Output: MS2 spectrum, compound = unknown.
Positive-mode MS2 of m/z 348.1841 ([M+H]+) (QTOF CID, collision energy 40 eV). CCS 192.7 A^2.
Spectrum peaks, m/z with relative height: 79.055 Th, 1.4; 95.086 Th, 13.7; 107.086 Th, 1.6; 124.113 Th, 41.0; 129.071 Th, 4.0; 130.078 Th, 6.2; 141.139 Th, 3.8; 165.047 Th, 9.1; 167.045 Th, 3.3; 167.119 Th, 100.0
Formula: C19H26ClN3O
Smiles: O=C(NC1CC(c2ccccc2Cl)C1)NC1CCC2CNCC2C1
